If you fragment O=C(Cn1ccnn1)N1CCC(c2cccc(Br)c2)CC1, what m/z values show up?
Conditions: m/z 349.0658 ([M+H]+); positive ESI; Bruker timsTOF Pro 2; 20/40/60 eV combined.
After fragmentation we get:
84.082 (13), 129.070 (11), 130.078 (15), 238.023 (37), 252.039 (29), 280.034 (31), 349.067 (100)
CCS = 183.6
